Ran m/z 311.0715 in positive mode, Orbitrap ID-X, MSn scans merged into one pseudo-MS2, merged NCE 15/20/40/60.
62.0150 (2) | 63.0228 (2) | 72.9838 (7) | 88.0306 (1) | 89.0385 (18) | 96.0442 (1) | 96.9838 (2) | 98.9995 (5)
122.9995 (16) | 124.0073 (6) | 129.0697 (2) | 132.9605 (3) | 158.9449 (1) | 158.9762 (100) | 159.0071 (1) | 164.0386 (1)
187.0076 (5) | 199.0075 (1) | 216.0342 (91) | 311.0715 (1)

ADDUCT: [M+H]+
CANDIDATE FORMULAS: C15H16Cl2N2O (+0.8 ppm), C9H5F3N10 (-2.7 ppm), C13H21Cl2O2P (-4.5 ppm); 38 CHNOPSFCl formulas within 5 ppm
FORMULA: C15H16Cl2N2O
FRAGMENTS: 216.0342 C10H12Cl2N+, 158.9762 C7H5Cl2+, 89.0385 C7H5+
SMILES: CC(CNCc1ccc(Cl)c(Cl)c1)Oc1ccccn1
